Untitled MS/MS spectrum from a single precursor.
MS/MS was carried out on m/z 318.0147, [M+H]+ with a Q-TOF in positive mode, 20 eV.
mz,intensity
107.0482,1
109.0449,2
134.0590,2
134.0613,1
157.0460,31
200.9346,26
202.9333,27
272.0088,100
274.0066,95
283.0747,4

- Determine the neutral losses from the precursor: CH2O2 (formic acid (or H2O + CO)) to 272.0088
- Formula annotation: C12H13BrFNO3
- Candidate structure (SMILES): CC(C)C(NC(=O)c1cc(Br)ccc1F)C(=O)O
